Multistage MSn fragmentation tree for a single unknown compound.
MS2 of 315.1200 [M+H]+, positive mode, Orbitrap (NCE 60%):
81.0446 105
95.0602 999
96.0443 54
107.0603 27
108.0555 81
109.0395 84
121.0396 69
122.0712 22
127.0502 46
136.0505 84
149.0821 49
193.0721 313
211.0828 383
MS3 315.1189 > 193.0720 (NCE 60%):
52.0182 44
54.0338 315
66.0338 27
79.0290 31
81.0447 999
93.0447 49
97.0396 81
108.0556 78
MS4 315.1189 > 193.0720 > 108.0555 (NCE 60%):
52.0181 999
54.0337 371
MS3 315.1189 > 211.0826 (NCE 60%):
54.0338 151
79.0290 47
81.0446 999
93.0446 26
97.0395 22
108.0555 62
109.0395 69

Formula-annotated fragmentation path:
C14H15N6O3+ -(C6H6N2O)-> C8H9N4O2+
FORMULA: C14H14N6O3
SMILES: Cn1c(=O)c2c(ncn2CC(=O)Nc2ccncc2)n(C)c1=O
